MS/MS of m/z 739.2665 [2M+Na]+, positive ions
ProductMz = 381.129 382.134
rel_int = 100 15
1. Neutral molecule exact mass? 358.1385
2. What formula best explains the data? C16H26N2O3S2
3. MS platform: Bruker timsTOF Pro 2
4. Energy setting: 20 eV
5. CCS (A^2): 258.4
